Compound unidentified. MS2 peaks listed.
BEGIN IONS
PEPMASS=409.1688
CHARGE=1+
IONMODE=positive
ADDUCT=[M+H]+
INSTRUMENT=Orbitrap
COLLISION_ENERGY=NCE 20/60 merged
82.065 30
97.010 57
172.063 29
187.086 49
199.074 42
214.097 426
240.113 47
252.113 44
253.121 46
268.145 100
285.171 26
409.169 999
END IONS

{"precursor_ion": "C22H25N4O2S+", "fragments": "268.145 C16H18N3O+; 214.097 C12H12N3O+; 97.010 C5H5S+", "formula": "C22H24N4O2S", "rdbe": "13", "groups": "amide, methoxy, aniline nitrogen, benzene ring, piperidine, thiophene", "smiles": "COc1ccccc1-c1ccc(N2CCC(NC(=O)Cc3ccsc3)CC2)nn1"}
